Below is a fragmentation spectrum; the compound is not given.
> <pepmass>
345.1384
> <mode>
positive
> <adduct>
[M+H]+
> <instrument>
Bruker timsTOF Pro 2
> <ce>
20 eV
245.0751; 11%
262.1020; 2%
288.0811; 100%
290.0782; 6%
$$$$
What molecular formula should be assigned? C17H20N4O2S
Structural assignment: Cc1ccc(-n2ccnc2SCC(=O)NC(=O)NC2CC2)c(C)c1
